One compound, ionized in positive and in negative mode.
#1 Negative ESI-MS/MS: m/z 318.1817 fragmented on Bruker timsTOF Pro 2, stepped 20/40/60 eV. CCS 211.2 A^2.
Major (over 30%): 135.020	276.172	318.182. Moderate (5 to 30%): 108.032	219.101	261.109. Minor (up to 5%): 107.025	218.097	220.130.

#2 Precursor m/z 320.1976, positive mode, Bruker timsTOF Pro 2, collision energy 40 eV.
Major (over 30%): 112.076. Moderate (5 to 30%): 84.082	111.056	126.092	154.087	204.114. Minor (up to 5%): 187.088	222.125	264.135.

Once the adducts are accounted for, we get 319.1890 from 318.1817 as [M-H]-, 319.1903 from 320.1976 as [M+H]+.
What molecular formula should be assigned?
C17H25N3O3
Can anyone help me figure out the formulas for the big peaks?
from the [M+H]+ precursor, 204.114 C11H14N3O+; 126.092 C7H12NO+; 112.076 C6H10NO+; 111.056 C5H7N2O+; 84.082 C5H10N+
Output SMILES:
CC(=O)N1CCCC(C(=O)Nc2ccc(OCC(C)C)nc2)C1
